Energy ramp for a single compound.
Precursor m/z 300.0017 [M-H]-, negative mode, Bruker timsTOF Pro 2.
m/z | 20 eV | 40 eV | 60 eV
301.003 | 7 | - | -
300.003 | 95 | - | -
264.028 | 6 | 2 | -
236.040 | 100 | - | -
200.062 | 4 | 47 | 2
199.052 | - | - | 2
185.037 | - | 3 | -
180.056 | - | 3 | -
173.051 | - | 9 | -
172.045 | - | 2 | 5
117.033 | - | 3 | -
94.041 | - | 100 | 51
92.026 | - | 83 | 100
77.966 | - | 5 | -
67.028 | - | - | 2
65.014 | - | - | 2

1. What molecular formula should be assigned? C11H9ClFN3O2S
2. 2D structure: Cc1cc(S(=O)(=O)Nc2ncccn2)c(Cl)cc1F
